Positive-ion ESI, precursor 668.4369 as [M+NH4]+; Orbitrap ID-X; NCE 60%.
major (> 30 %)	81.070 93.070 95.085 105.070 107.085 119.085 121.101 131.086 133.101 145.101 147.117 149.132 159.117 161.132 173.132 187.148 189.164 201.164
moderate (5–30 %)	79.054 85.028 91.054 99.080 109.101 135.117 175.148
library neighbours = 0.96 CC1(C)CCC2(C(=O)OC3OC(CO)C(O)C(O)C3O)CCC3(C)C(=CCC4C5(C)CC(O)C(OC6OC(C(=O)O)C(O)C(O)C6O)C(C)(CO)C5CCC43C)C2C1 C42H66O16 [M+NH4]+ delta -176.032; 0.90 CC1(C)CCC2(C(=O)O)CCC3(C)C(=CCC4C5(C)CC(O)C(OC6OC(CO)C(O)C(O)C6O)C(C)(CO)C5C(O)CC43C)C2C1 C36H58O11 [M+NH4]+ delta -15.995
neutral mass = 650.4030
formula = C36H58O10
rdbe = 8
class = Lipids and lipid-like molecules > Prenol lipids > Terpene glycosides
name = Pedunculoside
smiles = C12CC=C3C4C(C(=O)OC5OC(CO)C(O)C(O)C5O)(CCC(C)C4(C)O)CCC3(C)C1(C)CCC1C(C)(CO)C(O)CCC12C
